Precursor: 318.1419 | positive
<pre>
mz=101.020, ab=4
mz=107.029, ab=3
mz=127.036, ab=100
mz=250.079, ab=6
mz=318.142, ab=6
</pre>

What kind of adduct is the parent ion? [M+H]+
Which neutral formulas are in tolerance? C14H18F3N3O2 (-1.5 ppm), C17H17F2N3O (+2.1 ppm), C15H22F2NO2P (-3.1 ppm), C9H21F2N5O3S (+4.1 ppm), C11H22ClF2N3O3 (+9.0 ppm); 37 CHNOPSFCl formulas within 10 ppm
Molecular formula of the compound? C17H17F2N3O
What's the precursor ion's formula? C17H18F2N3O+
Canonical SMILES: O=C(c1cnccn1)N(Cc1c(F)cccc1F)C1CCCC1
Instrument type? Bruker timsTOF Pro 2
Which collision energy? 20/40/60 eV combined
CCS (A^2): 165.0
